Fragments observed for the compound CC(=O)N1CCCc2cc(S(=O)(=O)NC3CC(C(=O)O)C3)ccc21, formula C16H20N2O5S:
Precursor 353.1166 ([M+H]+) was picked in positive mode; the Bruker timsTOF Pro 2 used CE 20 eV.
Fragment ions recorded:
m/z (Th) | RA | Ion
:-: | :-: | :-:
133.090 | 3 | C9H11N+
148.075 | 4 | C9H10NO+
174.092 | 19 | C11H12NO+
190.088 | 6 | 
238.054 | 100 | C11H12NO3S+
271.144 | 3 | 
307.113 | 5 | C15H19N2O3S+
335.107 | 60 | C16H19N2O4S+
353.117 | 54 | C16H21N2O5S+
CCS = 190.4
